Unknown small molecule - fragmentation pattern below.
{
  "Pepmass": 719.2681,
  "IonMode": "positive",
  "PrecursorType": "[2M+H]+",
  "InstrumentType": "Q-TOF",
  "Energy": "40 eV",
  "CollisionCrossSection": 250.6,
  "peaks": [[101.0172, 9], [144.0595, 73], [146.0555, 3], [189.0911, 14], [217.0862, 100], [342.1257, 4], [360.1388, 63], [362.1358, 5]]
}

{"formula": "C18H21N3O3S", "rdbe": "10", "groups": "amide; methoxy; benzene ring", "smiles": "COc1ccc2c(c1)C1(CCO2)CC1C(=O)NC(C)c1nnc(C)s1"}
